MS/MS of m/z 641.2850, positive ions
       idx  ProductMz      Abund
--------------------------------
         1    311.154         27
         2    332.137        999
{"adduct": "[2M+Na]+", "formula": "C18H19N3O2", "precursor_ion": "C36H38N6NaO4+", "instrument": "Bruker timsTOF Pro 2", "collision_energy": "20 eV", "ccs": "243.1"}
